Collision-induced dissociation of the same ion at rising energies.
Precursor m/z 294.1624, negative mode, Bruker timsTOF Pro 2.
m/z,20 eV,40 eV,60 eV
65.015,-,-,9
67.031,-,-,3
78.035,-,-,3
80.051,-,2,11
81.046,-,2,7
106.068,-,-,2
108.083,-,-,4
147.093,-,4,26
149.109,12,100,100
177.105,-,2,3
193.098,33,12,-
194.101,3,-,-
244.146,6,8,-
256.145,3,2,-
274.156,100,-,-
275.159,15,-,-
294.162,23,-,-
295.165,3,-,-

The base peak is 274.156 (C15H20N3O2-) when the collision energy is low and 149.109 (C9H13N2-) when it is high.
1. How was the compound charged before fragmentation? [M-H]-
2. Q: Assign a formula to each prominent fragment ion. 274.156 C15H20N3O2-, 193.098 C10H13N2O2-, 149.109 C9H13N2-, 147.093 C9H11N2-, 80.051 C5H6N-
3. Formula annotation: C15H22FN3O2
4. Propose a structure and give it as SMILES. O=C(c1cc(C2CCCCC2)n[nH]1)N1CC(F)CC1CO
